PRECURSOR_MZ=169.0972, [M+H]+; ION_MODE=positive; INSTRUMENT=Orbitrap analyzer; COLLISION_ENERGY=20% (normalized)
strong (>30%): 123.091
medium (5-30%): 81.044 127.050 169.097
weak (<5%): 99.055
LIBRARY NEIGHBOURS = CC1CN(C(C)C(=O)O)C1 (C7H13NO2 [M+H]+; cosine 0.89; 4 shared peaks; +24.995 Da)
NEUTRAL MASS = 168.0899
CANDIDATE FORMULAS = C8H12N2O2 (+0.3 ppm)
FORMULA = C8H12N2O2
FRAGMENTS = 127.050 C5H7N2O2+, 123.091 C7H11N2+, 81.044 C4H5N2+
SMILES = c1cn(C(C)C)nc1CC(=O)O
